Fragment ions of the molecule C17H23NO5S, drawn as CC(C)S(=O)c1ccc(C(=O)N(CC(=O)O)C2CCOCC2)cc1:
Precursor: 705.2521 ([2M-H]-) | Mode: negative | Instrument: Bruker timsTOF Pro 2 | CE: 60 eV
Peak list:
310.076 <100> C14H16NO5S-, 266.085 <22> C13H16NO3S-, 264.069 <41> C13H14NO3S-, 238.090 <9> C12H16NO2S-, 237.082 <19>, 236.075 <19> C12H14NO2S-, 220.081 <20> C12H14NOS-, 204.103 <13> C12H14NO2-, 167.054 <73> C9H11OS-, 158.082 <16> C7H12NO3-, 151.993 <20> C7H4O2S-, 138.015 <38>, 125.007 <52> C6H5OS-, 124.000 <19> C6H4OS-, 109.012 <29> C6H5S-
Collision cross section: 260.7
